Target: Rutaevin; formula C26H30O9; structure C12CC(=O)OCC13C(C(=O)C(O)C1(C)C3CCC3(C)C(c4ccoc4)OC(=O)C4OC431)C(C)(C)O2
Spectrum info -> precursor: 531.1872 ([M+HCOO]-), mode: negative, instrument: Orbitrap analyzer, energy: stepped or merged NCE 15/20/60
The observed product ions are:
- 485.182 : 100
- 259.133 : 8 "C16H19O3-"
- 231.138 : 6 "C15H19O2-"
- 213.128 : 5 "C15H17O-"
- 166.026 : 8 "C8H6O4-"
- 163.076 : 13 "C10H11O2-"
- 123.044 : 60 "C7H7O2-"
- 109.065 : 6 "C7H9O-"
- 105.034 : 7 "C7H5O-"
- 95.050 : 7 "C6H7O-"
- 65.039 : 15 "C5H5-"
- 59.013 : 5 "C2H3O2-"
